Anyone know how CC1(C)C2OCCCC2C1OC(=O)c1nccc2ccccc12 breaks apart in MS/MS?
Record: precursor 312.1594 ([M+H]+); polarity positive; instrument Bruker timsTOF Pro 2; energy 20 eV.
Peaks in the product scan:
strong (>30%): 139.1123 174.0556
medium (5-30%): 93.0702 95.0860 97.0651 121.1016 156.0447 312.1604
weak (<5%): 79.0547 128.0497
